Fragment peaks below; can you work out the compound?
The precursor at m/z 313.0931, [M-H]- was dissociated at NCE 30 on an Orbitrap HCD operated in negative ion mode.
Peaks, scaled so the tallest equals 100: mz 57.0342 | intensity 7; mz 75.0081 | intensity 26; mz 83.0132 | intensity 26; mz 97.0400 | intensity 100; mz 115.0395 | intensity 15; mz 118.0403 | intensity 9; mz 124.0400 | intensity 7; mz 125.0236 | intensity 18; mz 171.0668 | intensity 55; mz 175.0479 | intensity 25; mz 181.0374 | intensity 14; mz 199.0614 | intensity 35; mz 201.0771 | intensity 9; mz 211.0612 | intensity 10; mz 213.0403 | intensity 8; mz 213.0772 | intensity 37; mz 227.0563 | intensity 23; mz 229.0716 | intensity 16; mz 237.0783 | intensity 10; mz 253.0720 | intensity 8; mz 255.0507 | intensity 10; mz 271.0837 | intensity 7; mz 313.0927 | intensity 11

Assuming [M-H]-, what neutral mass results? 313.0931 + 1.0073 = 314.1004 Da.
Note: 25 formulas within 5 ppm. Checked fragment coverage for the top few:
C9H15N8O3P -0.3 ppm, 94%
C8H19FN6O2S2 +2.8 ppm, 77%
C13H16F2N4OS -2.9 ppm, 73%
C15H14N4O4 -3.6 ppm, 95%
C11H10N10O2 +5.0 ppm, 77%
Taking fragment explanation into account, C15H14N4O4 ranks highest (-3.6 ppm; RDBE 11).
Given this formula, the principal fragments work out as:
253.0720 C13H9N4O2-, loss of C2H4O2
125.0236 C6H5O3-, loss of C9H8N4O
124.0400 C6H6NO2-, loss of C9H7N3O2
118.0403 C6H4N3-, loss of C9H9NO4
83.0132 C4H3O2-, loss of C11H10N4O2
57.0342 C3H5O-, loss of C12H8N4O3
Fragment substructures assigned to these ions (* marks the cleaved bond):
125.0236 *Oc1coc(C)cc1=O
118.0403 *c1nnc2ccccn12
Output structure Cc1cc(=O)c(OCC(=O)NCc2nnc3ccccn23)co1, formula C15H14N4O4.
